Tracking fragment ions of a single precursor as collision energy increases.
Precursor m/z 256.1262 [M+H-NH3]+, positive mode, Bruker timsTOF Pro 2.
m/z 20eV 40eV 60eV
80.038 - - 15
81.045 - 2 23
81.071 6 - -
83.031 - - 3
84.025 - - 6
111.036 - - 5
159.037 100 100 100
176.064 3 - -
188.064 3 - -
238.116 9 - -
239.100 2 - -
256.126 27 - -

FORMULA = C12H18F2N4O
SMILES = Cn1nc(C(=O)NC(C)(CN)C2CC2)cc1C(F)F
